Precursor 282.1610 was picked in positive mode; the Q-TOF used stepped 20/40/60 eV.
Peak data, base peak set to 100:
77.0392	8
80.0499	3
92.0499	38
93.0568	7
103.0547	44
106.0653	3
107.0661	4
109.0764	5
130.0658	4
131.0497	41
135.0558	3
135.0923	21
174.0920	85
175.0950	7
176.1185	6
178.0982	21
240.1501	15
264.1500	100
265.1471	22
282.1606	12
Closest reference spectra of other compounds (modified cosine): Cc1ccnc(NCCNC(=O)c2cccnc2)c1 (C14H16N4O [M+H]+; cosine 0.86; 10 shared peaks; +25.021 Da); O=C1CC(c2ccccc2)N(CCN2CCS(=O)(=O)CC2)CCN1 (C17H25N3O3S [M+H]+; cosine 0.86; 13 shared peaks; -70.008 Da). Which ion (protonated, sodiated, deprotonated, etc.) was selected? [M+H]+. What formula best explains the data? C17H19N3O. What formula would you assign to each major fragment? 264.1500 C17H18N3+, 174.0920 C11H12NO+, 103.0547 C8H7+. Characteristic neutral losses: H2O (water) to 264.1500. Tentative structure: O=C1CC(c2ccccc2)N(Cc2ccccn2)CCN1. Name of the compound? 7-phenyl-1-[(pyridin-2-yl)methyl]-1,4-diazepan-5-one.
